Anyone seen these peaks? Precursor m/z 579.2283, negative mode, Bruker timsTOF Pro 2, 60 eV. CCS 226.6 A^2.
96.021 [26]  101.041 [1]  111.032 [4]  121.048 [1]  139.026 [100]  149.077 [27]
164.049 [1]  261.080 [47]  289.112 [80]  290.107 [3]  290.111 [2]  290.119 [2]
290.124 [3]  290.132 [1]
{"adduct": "[2M-H]-", "formula": "C14H15FN4O2", "groups": "amide, benzene ring, aryl fluoride", "smiles": "O=C(NCc1n[nH]c(=O)[nH]1)C1(c2cccc(F)c2)CCC1"}
